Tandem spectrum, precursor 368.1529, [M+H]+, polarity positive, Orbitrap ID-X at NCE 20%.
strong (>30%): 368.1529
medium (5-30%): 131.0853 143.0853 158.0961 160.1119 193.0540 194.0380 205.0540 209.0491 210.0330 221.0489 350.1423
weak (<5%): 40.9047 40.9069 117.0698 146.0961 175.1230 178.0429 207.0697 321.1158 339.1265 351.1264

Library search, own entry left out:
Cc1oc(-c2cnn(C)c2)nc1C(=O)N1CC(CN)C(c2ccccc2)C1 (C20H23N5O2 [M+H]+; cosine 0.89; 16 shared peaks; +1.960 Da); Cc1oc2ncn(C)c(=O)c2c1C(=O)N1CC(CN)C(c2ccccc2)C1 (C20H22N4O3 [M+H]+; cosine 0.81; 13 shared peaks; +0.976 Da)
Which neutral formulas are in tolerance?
C12H24F3NO8 (+0.6 ppm), C20H22N3O2P (+1.8 ppm), C19H21N5OS (-2.9 ppm), C15H23F2NO7 (+3.7 ppm); 38 CHNOPSFCl formulas within 5 ppm
Anyone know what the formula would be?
C19H21N5OS
What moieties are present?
amide; primary amine; benzene ring; pyrrolidine; pyrazole; thiazole
Inferred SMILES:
C1C(CN)C(c2ccccc2)CN1C(=O)c1csc(-c2cnn(C)c2)n1
